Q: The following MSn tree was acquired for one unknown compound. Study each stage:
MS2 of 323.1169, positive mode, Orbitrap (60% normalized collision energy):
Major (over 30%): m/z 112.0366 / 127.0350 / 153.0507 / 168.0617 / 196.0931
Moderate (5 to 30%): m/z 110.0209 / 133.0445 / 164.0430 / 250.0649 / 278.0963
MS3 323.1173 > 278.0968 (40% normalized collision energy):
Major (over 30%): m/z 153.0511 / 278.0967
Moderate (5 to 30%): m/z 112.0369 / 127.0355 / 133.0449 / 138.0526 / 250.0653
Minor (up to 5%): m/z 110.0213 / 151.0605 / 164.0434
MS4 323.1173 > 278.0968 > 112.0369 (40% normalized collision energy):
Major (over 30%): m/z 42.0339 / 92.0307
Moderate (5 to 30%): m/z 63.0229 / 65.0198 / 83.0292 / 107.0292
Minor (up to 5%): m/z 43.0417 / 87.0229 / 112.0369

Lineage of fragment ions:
C14H16F5N2O+ -(CH3NO)-> C13H13F5N+ -(C10H8F2)-> C3H5F3N+
- How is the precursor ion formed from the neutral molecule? [M+H]+
- What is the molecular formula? C14H15F5N2O
- Give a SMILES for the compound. NC1CCC(c2cccc(F)c2F)CN(CC(F)(F)F)C1=O
